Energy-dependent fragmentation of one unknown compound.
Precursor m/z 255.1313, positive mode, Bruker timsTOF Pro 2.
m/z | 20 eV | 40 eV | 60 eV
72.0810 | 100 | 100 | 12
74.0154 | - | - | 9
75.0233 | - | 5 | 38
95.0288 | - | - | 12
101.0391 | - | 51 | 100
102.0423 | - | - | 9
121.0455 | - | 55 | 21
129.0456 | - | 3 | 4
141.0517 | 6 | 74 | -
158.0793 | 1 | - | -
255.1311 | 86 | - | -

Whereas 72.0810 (C4H10N+) is the most intense fragment under gentle conditions, 101.0391 (C8H5+) prevails under harsh ones.
ADDUCT: [M+H-H2O]+
FRAGMENTS: 141.0517 C8H7F2+; 101.0391 C8H5+; 95.0288 C6H4F+; 75.0233 C6H3+; 72.0810 C4H10N+
FORMULA: C13H18F2N2O2
SMILES: N(CCc1cc(F)ccc1F)C(=O)NCC(C)(C)O
NAME: 1-[2-(2,5-difluorophenyl)ethyl]-3-(2-hydroxy-2-methylpropyl)urea
